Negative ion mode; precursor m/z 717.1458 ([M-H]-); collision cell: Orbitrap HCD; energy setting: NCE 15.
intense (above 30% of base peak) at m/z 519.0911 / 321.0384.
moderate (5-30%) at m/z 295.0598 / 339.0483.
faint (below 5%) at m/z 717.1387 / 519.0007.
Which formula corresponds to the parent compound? C36H30O16. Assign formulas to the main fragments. 519.0911 C27H19O11-; 295.0598 C17H11O5-. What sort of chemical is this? Phenylpropanoids and polyketides / 2-arylbenzofuran flavonoids. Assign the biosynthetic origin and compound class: Shikimates and Phenylpropanoids; Lignans; Neolignans. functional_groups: carboxylic acid; ester; phenol; benzene ring. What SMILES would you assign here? O=C(C=Cc1ccc(O)c2c1C(C(=O)OC(Cc1ccc(O)c(O)c1)C(=O)O)C(c1ccc(O)c(O)c1)O2)OC(Cc1ccc(O)c(O)c1)C(=O)O. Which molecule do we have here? Salvianolic acid B. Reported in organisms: Salvia miltiorrhiza, Salvia yunnanensis, Salvia chinensis, Lithospermum erythrorhizon and others.
